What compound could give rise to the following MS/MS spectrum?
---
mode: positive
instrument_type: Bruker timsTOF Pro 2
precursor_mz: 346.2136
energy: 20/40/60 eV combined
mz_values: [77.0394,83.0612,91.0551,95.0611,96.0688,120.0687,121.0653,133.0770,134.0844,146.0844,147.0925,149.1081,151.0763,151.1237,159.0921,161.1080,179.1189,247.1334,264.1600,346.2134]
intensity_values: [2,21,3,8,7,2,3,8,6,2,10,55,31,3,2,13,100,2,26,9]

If [M+H]+ is correct, the neutral compound is 346.2136 - 1.0073 = 345.2063 Da.
My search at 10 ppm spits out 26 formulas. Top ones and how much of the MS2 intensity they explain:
C12H27N9OS +1.1 ppm, 91%
C19H27N3O3 +3.1 ppm, 100%
C13H28N7O2P +6.1 ppm, 99%
C12H24FN9O2 +7.6 ppm, 99%
Tied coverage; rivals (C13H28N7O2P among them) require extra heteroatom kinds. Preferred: C19H27N3O3, +3.1 ppm, RDBE 8.
Peak-by-peak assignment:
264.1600 C15H22NO3+, loss of C4H6N2
179.1189 C10H15N2O+, loss of C9H13NO2
161.1080 C10H13N2+, loss of C9H15NO3
151.0763 C9H11O2+, loss of C10H17N3O
149.1081 C9H13N2+, loss of C10H15NO3
147.0925 C9H11N2+, loss of C10H17NO3
133.0770 C8H9N2+, loss of C11H19NO3
95.0611 C5H7N2+, loss of C14H21NO3
83.0612 C4H7N2+, loss of C15H21NO3
Suggested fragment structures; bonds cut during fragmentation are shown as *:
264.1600 *C(NCc1cc(OC)cc(OC)c1)C1CCOCC1
179.1189 *C(c1nccn1C)C1CCOCC1
151.0763 *Cc1cc(OC)cc(OC)c1
95.0611 *C(*)c1nccn1C
We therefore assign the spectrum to COc1cc(CNC(c2nccn2C)C2CCOCC2)cc(OC)c1, a compound of formula C19H27N3O3.
